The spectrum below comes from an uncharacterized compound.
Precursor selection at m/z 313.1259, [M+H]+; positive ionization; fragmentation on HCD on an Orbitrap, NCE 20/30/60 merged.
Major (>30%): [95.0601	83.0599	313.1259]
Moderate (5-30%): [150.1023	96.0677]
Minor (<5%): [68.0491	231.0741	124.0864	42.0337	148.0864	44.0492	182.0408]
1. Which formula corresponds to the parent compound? C14H15F3N4O
2. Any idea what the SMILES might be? Cn1cncc1CN1CC(Oc2ccnc(C(F)(F)F)c2)C1
